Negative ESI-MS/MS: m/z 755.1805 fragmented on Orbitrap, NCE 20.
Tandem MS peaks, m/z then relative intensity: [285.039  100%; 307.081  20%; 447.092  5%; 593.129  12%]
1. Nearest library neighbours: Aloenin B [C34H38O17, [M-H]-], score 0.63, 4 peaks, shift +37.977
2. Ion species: [M-H]-
3. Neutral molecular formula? C36H36O18
4. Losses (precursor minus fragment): C6H10O5 (an anhydrohexose) to 593.129
5. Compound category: Flavonoids / Flavonoid glycosides
6. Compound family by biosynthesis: Shikimates and Phenylpropanoids; Flavonoids
7. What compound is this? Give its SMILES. O=C(C=Cc1ccc(O)cc1)OC1C(Oc2c(-c3ccc(O)cc3)oc3cc(OC4OC(CO)C(O)C(O)C4O)cc(O)c3c2=O)OC(CO)C(O)C1O
